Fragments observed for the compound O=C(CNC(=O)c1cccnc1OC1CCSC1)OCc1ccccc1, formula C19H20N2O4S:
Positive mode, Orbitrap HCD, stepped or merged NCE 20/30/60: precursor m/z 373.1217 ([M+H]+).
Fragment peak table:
(373.1219,4) C19H21N2O4S+, (287.1031,6) C15H15N2O4+, (226.0533,6), (179.0452,6) C8H7N2O3+, (151.0500,6) C7H7N2O2+, (140.0339,4), (91.0539,100) C7H7+, (87.0260,29) C4H7S+
